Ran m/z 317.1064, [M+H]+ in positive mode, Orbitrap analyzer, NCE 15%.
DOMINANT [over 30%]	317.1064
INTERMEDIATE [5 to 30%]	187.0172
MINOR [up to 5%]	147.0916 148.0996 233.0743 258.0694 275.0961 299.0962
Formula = C15H16N4O2S
Precursor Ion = C15H17N4O2S+
Smiles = CC(=O)Nc1nc(C(=O)Nc2ccc3c(c2)N(C)CC3)cs1
